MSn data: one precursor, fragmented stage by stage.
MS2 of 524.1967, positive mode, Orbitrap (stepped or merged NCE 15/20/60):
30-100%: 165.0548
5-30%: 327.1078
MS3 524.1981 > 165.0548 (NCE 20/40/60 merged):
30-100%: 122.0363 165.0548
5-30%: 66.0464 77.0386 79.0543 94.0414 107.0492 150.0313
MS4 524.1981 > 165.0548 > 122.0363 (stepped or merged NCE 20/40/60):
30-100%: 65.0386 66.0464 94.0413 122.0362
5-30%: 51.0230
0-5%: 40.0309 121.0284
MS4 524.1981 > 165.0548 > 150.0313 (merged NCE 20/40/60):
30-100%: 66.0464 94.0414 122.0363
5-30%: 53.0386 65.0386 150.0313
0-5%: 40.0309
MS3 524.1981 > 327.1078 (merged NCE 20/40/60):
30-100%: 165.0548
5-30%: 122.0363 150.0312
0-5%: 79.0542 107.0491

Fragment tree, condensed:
C21H34NO14+ -(C12H25NO11)-> C9H9O3+ -(C2H3O)-> C7H6O2+
C21H34NO14+ -(C12H25NO11)-> C9H9O3+ -(CH3)-> C8H6O3+
C21H34NO14+ -(C6H15NO6)-> C15H19O8+
adduct	[M+NH4]+
formula	C21H30O14
class	Carbohydrates and carbohydrate conjugates
smiles	COc1cc(O)cc(C)c1C(=O)OC1C(CO)OC(OC2C(O)C(O)C(O)C(O)C2O)C(O)C1O
